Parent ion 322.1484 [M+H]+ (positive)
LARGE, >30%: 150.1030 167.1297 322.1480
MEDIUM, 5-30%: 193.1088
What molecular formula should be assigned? C15H17F2N5O
Annotate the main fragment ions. 193.1088 C9H13N4O+; 150.1030 C8H12N3+
Molecular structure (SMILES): CCc1nc2n(n1)CCCC2NC(=O)Nc1cccc(F)c1F
What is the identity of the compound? 1-(2,3-difluorophenyl)-3-{2-ethyl-5H,6H,7H,8H-[1,2,4]triazolo[1,5-a]pyridin-8-yl}urea
MS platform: Bruker timsTOF Pro 2
Energy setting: 20 eV
Collision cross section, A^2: 172.6
